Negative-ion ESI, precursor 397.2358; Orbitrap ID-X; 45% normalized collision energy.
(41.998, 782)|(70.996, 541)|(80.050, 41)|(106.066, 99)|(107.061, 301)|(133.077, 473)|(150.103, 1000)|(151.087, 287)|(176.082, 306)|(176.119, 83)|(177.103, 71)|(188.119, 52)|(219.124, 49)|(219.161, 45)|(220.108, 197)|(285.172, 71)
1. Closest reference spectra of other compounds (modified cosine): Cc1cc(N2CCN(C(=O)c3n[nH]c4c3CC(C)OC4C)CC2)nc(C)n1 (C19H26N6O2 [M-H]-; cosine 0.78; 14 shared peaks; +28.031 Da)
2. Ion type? [M-H]-
3. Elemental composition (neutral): C21H30N6O2
4. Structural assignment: Cc1cc(N2CCN(C(=O)c3n[nH]c4c3CC(C)OC4C)CC2)nc(C(C)C)n1
